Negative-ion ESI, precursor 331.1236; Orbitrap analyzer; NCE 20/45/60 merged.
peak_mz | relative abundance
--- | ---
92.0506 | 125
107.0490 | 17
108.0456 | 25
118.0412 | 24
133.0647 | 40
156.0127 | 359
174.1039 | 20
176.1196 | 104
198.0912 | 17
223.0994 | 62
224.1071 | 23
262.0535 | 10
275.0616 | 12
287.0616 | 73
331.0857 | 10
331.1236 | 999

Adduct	[M-H]-
Formula	C16H20N4O2S
Fragments	287.0616 C13H11N4O2S-; 176.1196 C10H14N3-; 156.0127 C6H6NO2S-; 133.0647 C7H7N3-; 92.0506 C6H6N-
Smiles	Cc1ccc(S(=O)(=O)Nc2ccc(N3CCCCC3)nc2)cn1
